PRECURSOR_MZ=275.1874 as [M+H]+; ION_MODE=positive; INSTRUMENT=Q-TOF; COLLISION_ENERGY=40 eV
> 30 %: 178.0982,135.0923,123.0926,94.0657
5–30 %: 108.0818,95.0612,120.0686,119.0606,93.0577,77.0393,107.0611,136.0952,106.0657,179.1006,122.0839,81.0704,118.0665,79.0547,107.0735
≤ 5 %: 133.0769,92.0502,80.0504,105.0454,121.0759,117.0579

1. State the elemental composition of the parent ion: C15H23N4O+
2. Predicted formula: C15H22N4O
3. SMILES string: Cn1ncc(C2CC2)c1CNC(=O)NC1C2CCCC21
